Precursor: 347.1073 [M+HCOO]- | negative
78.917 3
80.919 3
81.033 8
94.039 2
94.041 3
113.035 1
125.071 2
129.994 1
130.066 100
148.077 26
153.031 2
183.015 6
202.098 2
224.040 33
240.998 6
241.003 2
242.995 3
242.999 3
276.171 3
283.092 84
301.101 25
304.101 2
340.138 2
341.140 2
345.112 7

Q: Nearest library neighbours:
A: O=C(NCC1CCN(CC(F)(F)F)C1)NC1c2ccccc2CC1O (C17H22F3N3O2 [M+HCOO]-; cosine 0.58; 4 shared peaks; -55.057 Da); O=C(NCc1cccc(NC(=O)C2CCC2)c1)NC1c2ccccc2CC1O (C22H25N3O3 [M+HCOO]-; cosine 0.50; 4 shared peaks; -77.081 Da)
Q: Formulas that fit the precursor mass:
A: C16H18N2O2S (+0.7 ppm), C13H16F6O (-4.8 ppm), C21H15FO (-5.3 ppm); 48 CHNOPSFCl formulas within 10 ppm
Q: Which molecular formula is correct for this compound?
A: C16H18N2O2S
Q: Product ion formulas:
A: 283.092 C16H15N2OS-, 148.077 C9H10NO-, 130.066 C9H8N-
Q: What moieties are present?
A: alcohol; urea; benzene ring; thiophene
Q: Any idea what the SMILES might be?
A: CC(NC(=O)NC1c2ccccc2CC1O)c1cccs1
Q: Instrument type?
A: Bruker timsTOF Pro 2
Q: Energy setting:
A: stepped 20/40/60 eV
Q: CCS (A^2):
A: 183.3
